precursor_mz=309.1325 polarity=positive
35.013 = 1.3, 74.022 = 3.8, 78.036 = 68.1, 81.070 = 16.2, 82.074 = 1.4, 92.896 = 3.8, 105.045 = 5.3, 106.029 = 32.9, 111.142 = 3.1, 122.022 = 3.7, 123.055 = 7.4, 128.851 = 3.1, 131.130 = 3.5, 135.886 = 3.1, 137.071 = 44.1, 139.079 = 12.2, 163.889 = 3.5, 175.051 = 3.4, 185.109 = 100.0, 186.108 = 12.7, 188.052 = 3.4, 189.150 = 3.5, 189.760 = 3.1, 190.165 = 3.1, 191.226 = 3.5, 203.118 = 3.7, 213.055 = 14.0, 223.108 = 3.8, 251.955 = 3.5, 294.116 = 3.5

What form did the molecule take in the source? [M+Na]+. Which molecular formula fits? C15H18N4O2. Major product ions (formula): 185.109 C12H13N2+; 137.071 C7H9N2O+; 78.036 C5H4N+. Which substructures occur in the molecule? amide; pyridine. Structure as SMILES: Cc1nc(C2(NC(=O)c3ccccn3)CCCCC2)no1. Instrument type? Bruker timsTOF Pro 2. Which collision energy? 40 eV. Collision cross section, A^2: 176.6.
